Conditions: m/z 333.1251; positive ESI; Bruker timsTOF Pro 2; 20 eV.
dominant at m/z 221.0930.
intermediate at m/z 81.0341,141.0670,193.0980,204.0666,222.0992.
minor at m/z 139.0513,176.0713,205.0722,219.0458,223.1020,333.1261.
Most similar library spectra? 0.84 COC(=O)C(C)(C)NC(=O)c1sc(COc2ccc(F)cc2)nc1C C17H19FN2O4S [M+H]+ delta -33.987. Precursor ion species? [M+H]+. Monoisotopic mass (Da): 332.1172. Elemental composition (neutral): C17H17FN2O4. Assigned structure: NC(=O)C1CCN(C(=O)c2ccc(COc3ccccc3F)o2)C1.
